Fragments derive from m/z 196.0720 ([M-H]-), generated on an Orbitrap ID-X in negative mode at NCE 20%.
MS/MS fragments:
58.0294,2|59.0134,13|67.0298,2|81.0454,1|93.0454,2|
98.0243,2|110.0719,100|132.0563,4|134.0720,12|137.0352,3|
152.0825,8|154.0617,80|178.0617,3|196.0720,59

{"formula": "C8H11N3O3", "smiles": "CC(=O)NC(Cc1cnc[nH]1)C(=O)O", "name": "N-Acetyl-L-histidine"}
